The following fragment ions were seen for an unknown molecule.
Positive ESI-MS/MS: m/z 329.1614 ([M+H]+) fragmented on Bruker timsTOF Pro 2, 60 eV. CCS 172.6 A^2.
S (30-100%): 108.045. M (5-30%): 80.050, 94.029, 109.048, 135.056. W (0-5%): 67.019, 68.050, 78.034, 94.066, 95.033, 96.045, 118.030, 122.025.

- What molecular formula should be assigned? C17H20N4O3
- Connectivity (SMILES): Cc1[nH]ccc1C(=O)N1CCC(Oc2ccnc(C(=O)NC)c2)C1
